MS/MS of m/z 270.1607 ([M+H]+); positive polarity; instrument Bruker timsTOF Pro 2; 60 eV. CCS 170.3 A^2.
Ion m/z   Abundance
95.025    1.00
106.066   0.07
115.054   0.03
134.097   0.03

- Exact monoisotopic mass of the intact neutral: 269.1528
- Anyone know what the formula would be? C16H19N3O
- Product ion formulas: 106.066 C7H8N+, 95.025 C4H3N2O+
- What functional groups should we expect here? amide; benzene ring; pyrazole
- Suggested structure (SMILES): CC(C)n1cc(C(=O)Nc2ccc3c(c2)CCC3)cn1
